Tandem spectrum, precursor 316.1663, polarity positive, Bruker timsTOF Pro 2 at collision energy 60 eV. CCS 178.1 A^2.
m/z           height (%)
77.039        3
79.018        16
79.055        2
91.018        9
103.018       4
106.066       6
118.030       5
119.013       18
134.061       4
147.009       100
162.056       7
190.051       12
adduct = [M+H]+
formula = C17H21N3O3
smiles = NC1CN(C(=O)c2ccc3c(c2)C(=O)NCCO3)CC12CCC2
